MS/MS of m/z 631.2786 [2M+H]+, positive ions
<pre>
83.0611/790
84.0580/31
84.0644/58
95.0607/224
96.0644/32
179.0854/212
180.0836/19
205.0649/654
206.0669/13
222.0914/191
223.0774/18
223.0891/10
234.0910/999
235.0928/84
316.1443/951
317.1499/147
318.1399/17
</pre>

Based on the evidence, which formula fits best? C12H21N5O3S. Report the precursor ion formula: C24H43N10O6S2+. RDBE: 5. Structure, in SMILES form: N1(S(C)(=O)=O)CCCN(C(=O)NCc2cn[nH]c2C)CC1. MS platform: Bruker timsTOF Pro 2. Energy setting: 40 eV. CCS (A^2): 230.6.
